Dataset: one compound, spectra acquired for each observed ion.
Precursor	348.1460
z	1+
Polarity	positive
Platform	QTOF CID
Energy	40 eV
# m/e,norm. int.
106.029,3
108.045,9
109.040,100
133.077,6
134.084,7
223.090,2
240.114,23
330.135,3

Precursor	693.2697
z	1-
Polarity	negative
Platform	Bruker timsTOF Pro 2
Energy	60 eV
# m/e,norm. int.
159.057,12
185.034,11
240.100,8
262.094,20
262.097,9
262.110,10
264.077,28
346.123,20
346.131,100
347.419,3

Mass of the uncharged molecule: 347.1387 from 348.1460 as [M+H]+, 347.1385 from 693.2697 as [2M-H]-.
1. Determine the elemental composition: C19H17N5O2
2. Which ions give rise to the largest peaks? from the [M+H]+ precursor, 240.114 C14H14N3O+; 134.084 C8H10N2+; 133.077 C8H9N2+; 109.040 C5H5N2O+; 108.045 C6H6NO+
3. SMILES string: C(=O)(Nc1ccc2c(c1)CCN2C(=O)c1cccnc1)c1cc(C)n[nH]1
